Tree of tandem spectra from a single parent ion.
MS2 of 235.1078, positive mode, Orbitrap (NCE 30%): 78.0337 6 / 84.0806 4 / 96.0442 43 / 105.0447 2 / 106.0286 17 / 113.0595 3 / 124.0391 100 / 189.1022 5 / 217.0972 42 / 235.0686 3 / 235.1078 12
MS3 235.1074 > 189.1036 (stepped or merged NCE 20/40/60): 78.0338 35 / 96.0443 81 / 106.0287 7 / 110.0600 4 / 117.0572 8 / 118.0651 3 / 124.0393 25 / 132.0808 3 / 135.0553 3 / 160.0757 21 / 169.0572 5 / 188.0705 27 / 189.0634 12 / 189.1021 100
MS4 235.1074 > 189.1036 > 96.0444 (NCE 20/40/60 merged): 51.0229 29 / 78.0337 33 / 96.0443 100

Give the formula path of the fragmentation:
C12H15N2O3+ -(CH2O2)-> C11H13N2O+ -(C6H7N)-> C5H6NO+
1. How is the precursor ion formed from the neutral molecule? [M+H]+
2. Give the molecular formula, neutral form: C12H14N2O3
3. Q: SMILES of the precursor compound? O=C(O)C1CCCN(C(=O)c2ccccn2)C1
4. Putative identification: 1-(pyridine-2-carbonyl)piperidine-3-carboxylic acid
